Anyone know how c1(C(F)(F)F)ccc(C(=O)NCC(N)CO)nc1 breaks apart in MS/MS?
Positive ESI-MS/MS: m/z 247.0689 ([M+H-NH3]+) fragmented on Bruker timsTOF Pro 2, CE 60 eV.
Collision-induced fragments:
75.005,224;99.999,101;126.016,700;146.021,1000 "C6H3F3N+"
